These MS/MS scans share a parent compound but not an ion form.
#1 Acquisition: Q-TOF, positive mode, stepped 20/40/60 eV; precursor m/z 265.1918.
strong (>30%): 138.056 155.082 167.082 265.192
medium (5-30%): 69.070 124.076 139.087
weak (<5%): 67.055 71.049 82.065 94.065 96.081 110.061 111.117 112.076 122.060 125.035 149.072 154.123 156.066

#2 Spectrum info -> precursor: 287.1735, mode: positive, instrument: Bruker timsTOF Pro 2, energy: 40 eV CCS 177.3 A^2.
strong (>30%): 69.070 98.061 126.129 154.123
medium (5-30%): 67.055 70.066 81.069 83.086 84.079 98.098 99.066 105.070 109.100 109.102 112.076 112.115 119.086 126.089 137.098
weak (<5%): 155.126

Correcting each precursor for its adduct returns 264.1845 from 265.1918 as [M+H]+; 264.1843 from 287.1735 as [M+Na]+.
MolecularFormula: C15H24N2O2. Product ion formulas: from the [M+H]+ precursor, 167.082 C8H11N2O2+, 155.082 C7H11N2O2+, 138.056 C7H8NO2+, 124.076 C7H10NO+, 69.070 C5H9+. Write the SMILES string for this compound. C(C)C1CCCCCN1C(=O)c1cc(C(C)C)on1.
